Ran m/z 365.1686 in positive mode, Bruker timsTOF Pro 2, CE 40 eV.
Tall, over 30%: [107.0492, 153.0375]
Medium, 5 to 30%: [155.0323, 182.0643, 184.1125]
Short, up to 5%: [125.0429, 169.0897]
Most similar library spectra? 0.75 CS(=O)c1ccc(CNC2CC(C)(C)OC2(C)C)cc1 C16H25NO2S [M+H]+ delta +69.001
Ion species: [M+H]+
Monoisotopic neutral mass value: 364.1609
Give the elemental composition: C22H24N2OS
Best-matching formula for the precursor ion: C22H25N2OS+
Fragment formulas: 184.1125 C13H14N+; 182.0643 C9H12NOS+; 153.0375 C8H9OS+
Which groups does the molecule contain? tertiary amine; benzene ring; indole
Compound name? 3-{1-[(4-methanesulfinylphenyl)methyl]-1,2,3,6-tetrahydropyridin-4-yl}-2-methyl-1H-indole
Proposed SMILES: C1(c2c(C)[nH]c3ccccc23)=CCN(Cc2ccc(S(C)=O)cc2)CC1
